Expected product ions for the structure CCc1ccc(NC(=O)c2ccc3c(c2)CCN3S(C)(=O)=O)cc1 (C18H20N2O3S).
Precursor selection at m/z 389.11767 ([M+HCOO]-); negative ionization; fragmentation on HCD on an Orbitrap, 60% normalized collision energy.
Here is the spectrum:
S above 30% of base peak: 263.11777 [C17H15N2O-], 264.12576. M 5-30%: 44.99765, 116.04994 [C8H6N-], 237.11490. W below 5%: 196.04279, 181.01942.
